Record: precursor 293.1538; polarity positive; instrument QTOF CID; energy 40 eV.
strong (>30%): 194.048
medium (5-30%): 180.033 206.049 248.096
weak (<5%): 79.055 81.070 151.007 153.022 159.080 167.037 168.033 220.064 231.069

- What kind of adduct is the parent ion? [M+H]+
- Formula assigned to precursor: C15H22ClN4+
- State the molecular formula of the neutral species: C15H21ClN4
- Which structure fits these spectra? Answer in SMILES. c1nc(N2CCCC(N(C)C)CC2)c(C#N)c(C)c1Cl
